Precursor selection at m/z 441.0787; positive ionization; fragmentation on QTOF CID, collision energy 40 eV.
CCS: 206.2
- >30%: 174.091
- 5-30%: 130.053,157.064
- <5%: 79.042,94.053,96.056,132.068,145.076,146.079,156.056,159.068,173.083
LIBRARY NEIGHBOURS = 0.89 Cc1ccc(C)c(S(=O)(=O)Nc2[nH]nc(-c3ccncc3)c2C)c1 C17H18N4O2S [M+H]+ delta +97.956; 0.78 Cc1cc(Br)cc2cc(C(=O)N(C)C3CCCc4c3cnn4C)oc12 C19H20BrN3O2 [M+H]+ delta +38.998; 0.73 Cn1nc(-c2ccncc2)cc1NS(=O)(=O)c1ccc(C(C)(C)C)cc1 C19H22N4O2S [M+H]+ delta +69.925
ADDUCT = [M+H]+
NEUTRAL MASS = 440.0710
FORMULA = C21H17ClN4O3S
GROUPS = sulfonamide, benzene ring, pyridine, pyrazole, aryl chloride
SMILES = Cc1c(-c2ccncc2)n[nH]c1NS(=O)(=O)c1ccc(Oc2cccc(Cl)c2)cc1
